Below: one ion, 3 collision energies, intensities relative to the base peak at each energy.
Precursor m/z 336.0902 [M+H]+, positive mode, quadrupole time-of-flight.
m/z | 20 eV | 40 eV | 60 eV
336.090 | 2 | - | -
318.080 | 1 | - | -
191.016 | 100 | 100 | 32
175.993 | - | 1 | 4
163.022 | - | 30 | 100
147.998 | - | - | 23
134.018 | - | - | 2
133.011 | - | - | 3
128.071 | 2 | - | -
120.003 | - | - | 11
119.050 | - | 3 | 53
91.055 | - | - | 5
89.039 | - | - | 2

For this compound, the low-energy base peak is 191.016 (C10H7O2S+) and the high-energy base peak is 163.022 (C9H7OS+).
1. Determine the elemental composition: C16H17NO5S
2. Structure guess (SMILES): c1c(C(=O)N2CCOCC2CC(=O)O)sc2cc(OC)ccc12
